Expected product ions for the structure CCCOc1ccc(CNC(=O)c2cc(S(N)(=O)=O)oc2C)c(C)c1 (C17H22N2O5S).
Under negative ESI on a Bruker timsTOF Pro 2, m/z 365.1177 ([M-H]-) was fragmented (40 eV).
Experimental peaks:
61.9691	14	NOS-
79.9804	100	H2NO2S-
123.0314	10
132.0440	11	C8H6NO-
143.9768	12	C4H2NO3S-
204.0617	20
286.1450	13	C17H20NO3-
